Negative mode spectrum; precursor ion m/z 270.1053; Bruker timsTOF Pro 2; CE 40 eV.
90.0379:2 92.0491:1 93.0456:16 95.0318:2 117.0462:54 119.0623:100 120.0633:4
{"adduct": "[M-H]-", "formula": "C15H14FN3O", "fragments": "117.0462 C7H5N2-, 93.0456 C5H5N2-", "smiles": "O=C(NCc1ccc(F)cc1)c1cncnc1C1CC1"}
